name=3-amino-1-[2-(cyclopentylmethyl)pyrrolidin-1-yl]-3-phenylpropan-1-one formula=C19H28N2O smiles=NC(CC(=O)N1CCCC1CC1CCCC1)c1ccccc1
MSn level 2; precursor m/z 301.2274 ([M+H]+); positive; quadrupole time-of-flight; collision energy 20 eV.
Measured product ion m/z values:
  98.060 ... 902
  100.076 ... 22
  106.066 ... 95
  152.144 ... 139
  180.139 ... 999
  196.170 ... 421
  284.201 ... 188
  301.229 ... 267
Ion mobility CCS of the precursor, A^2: 180.3
